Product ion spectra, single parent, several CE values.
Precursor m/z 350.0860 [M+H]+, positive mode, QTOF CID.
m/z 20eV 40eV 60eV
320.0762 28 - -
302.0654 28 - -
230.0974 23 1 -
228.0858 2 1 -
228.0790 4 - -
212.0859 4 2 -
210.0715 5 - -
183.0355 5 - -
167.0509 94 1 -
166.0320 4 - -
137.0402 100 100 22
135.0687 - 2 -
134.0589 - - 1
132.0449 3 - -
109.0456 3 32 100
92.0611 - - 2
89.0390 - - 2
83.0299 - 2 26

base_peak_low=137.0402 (C8H6FO+); base_peak_high=109.0456 (C7H6F+)
Assign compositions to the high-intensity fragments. 320.0762 C16H15FNO3S+, 302.0654 C16H13FNO2S+, 167.0509 C9H8FO2+, 137.0402 C8H6FO+, 109.0456 C7H6F+, 83.0299 C5H4F+. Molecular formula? C17H16FNO4S. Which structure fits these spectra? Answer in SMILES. O=C(CS(=O)Cc1cc(F)cc2c1OCOC2)Nc1ccccc1.
